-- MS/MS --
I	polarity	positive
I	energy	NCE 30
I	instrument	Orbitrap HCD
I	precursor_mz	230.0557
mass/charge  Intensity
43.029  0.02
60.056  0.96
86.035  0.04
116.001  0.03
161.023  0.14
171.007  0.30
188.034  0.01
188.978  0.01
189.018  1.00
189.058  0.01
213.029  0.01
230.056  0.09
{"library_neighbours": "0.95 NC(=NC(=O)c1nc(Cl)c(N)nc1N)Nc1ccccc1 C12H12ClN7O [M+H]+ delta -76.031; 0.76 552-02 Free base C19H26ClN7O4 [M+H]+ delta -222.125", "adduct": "[M+H]+", "neutral_mass": "229.0479", "formula": "C6H8ClN7O", "fragments": "171.007 C5H4ClN4O+, 86.035 C2H4N3O+, 60.056 CH6N3+", "class": "Pyrazines", "smiles": "NC(N)=NC(=O)c1nc(Cl)c(N)nc1N", "name": "Amiloride"}
